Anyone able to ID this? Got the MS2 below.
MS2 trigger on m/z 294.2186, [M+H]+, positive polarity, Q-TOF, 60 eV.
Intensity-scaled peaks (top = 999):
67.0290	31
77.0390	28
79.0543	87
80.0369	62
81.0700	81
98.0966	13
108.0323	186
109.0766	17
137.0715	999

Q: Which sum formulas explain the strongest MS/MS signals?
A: 137.0715 C7H9N2O+, 108.0323 C5H4N2O+, 81.0700 C6H9+, 80.0369 C4H4N2+, 79.0543 C6H7+
Q: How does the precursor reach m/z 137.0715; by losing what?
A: C9H19NO
Q: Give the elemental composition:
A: C16H27N3O2
Q: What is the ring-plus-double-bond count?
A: 5
Q: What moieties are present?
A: amide; pyrazole
Q: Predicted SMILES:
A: CCCc1cc(C(=O)NC2CCC(OC(C)C)CC2)[nH]n1
